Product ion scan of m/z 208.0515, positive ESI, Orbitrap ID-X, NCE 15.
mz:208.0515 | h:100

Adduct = [M+H]+
Candidate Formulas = C9H6FN3O2 (-0.9 ppm), C10H10NO2P (-3.3 ppm), C11H10ClNO (-4.2 ppm), C12H5N3O (+4.6 ppm)
Formula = C9H6FN3O2
